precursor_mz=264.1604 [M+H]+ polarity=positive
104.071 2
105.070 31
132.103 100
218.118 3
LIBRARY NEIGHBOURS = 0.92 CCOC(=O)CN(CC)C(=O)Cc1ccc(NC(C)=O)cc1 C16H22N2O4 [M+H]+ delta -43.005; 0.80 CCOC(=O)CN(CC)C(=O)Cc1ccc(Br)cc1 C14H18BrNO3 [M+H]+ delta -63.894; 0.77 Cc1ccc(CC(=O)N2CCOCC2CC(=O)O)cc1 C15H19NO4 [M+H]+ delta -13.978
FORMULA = C15H21NO3
SMILES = CCOC(=O)CN(CC)C(=O)Cc1ccc(C)cc1
INSTRUMENT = Bruker timsTOF Pro 2
COLLISION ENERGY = 20 eV
CCS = 164.3
